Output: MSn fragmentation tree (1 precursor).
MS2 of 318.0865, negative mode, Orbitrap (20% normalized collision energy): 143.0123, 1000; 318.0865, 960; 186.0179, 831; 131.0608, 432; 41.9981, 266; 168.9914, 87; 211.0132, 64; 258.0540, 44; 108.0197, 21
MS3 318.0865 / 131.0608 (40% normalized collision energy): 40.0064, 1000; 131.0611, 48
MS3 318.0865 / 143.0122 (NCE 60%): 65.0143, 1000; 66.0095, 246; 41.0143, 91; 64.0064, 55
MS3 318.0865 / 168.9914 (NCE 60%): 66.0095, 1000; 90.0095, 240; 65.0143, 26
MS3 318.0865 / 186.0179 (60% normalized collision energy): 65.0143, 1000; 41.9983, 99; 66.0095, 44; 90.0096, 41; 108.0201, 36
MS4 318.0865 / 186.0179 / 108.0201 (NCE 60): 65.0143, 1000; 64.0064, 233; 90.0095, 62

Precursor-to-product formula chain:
C13H13ClN7O-, minus C5H6ClN5O gives C8H7N2-
C13H13ClN7O-, minus C9H9N3O gives C4H4ClN4-
C13H13ClN7O-, minus C8H11N3 gives C5H2ClN4O-
C13H13ClN7O-, minus C8H8N2 gives C5H5ClN5O-
ADDUCT: [M-H]-
FORMULA: C13H14ClN7O
CLASS: Diazines / Pyrazines
NAME: Benzamil
SMILES: n1c(Cl)c(N)nc(N)c1C(=O)NC(N)=NCc1ccccc1
